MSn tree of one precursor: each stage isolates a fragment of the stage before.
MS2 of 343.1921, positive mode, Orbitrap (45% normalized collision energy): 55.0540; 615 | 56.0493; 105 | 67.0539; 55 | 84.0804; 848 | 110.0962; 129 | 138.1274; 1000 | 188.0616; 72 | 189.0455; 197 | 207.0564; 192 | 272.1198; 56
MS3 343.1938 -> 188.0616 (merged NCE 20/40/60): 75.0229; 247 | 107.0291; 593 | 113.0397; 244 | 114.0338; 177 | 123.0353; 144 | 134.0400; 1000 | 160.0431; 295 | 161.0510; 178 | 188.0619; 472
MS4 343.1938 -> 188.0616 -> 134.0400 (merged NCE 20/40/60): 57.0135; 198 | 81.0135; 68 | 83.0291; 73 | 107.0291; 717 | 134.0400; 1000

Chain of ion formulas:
C19H24FN4O+ -(C9H17NO)-> C10H7FN3+ -(C2H2N2)-> C8H5FN+
Ion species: [M+H]+. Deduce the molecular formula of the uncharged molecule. C19H23FN4O. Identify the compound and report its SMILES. O=C(NC1CCN(CC2CC2)CC1)c1ccn(-c2ccc(F)cc2)n1.
